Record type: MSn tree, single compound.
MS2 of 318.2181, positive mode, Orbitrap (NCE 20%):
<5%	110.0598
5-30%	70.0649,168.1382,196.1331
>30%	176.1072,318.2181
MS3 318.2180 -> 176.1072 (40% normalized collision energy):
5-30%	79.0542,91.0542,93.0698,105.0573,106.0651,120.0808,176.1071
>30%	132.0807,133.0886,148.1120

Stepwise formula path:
C18H28N3O2+ -(C7H14N2O)-> C11H14NO+
1. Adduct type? [M+H]+
2. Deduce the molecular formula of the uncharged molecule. C18H27N3O2
3. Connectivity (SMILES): CCc1nc(C(C)C)ccc1C(=O)N1CCCN(C(C)=O)CC1
